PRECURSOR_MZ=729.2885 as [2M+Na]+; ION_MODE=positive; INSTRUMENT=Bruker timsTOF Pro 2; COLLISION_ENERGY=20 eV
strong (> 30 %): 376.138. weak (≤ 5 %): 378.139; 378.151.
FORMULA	C18H19N5O3
RDBE	12
